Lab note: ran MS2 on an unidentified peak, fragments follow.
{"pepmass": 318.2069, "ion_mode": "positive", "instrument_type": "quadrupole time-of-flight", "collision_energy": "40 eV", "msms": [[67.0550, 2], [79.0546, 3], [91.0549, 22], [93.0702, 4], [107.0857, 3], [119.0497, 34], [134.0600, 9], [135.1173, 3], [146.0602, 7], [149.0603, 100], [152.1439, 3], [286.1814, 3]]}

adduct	[M+H]+
formula	C19H27NO3
smiles	COCc1ccccc1C(=O)N1CCCC1C1CCCCC1O
